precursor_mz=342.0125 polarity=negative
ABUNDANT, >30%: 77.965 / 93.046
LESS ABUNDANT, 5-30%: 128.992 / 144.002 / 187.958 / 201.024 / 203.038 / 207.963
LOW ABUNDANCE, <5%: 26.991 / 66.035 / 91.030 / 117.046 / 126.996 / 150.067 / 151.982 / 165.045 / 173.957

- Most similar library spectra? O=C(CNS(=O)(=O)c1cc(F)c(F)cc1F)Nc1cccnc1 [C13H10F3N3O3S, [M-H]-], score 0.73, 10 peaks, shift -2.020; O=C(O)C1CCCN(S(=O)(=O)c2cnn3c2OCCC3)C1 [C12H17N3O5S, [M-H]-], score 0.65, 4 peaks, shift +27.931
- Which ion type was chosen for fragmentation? [M-H]-
- Which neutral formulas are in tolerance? C13H11ClFN3O3S (+1.2 ppm), C19H6FN3OS (-5.2 ppm), C13H14Cl2F3NS (+6.3 ppm), C10H15ClNO8P (-7.6 ppm), C13H8ClF2N3O4 (+7.7 ppm); 112 CHNOPSFCl formulas within 10 ppm
- Determine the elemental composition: C13H11ClFN3O3S
- Structure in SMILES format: O=C(CNS(=O)(=O)c1cc(Cl)ccc1F)Nc1cccnc1
- Identify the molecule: 2-(5-chloro-2-fluorobenzenesulfonamido)-N-(pyridin-3-yl)acetamide
- Instrument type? Bruker timsTOF Pro 2
- Collision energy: 60 eV
- CCS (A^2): 172.2
